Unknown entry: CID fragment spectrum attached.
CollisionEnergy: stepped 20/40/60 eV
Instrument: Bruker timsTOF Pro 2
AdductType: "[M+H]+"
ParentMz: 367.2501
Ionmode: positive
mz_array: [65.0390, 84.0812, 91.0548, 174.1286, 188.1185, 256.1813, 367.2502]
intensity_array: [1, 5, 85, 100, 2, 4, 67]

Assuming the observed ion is [M+H]+, M is 367.2501 - 1.0073 = 366.2428 Da.
The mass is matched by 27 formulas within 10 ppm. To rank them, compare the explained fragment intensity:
C20H35N2O2P -2.2 ppm, 100%
C22H30N4O +2.4 ppm, 100%
C21H35ClN2O -2.6 ppm, 100%
C15H27FN10 +6.6 ppm, 100%
C12H28F2N10O +3.4 ppm, 99%
Fragments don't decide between C22H30N4O and C15H27FN10 here. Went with C22H30N4O (+2.4 ppm, RDBE 10).
Fragment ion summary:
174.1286 C12H16N+, loss of C10H15N3O
91.0548 C7H7+, loss of C15H24N4O; benzyl/tropylium
84.0812 C5H10N+, loss of C17H21N3O; tetrahydropyridinium (piperidine type)
Pieces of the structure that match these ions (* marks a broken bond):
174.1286 *C1CCCCN1Cc1ccccc1
91.0548 *Cc1ccccc1
84.0812 *C1CCCCN1*
Annotation: Cc1c(NC(=O)C2CCCCN2Cc2ccccc2)cnn1C1CCCC1, C22H30N4O
